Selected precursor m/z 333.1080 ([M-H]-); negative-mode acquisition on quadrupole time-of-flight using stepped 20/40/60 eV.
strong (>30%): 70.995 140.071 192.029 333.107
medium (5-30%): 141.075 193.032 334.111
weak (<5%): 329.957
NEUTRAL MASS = 334.1151
CANDIDATE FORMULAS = C17H19FN2O2S (+0.4 ppm), C25H15F (-1.5 ppm), C10H19FN8S2 (-1.6 ppm), C16H24ClFO2S (-5.0 ppm); 74 CHNOPSFCl formulas within 10 ppm
FORMULA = C17H19FN2O2S
FRAGMENTS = 192.029 C10H7FNS-; 140.071 C7H10NO2-
GROUPS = amide, alcohol, benzene ring, thiazole, aryl fluoride
SMILES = Cc1nc(-c2ccc(F)cc2)sc1C(=O)NC1(CO)CCCC1
